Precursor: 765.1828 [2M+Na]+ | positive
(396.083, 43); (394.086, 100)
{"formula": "C17H22ClNO4S", "groups": "ester, methoxy, sulfonamide, benzene ring, pyrrolidine, aryl chloride", "smiles": "COC(=O)c1ccc(Cl)cc1S(=O)(=O)N1C(C)CC2CCCCC21", "instrument": "Bruker timsTOF Pro 2", "collision_energy": "60 eV", "ccs": "267.9"}
